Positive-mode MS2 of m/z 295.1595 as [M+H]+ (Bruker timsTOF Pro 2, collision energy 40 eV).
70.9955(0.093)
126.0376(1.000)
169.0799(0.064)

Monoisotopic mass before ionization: 294.1514. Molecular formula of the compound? C14H22N4OS. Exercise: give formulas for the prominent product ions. 169.0799 C8H13N2S+, 126.0376 C6H8NS+. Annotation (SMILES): c1sc(CC)nc1CNC(C)c1nc(C(C)(C)C)no1.
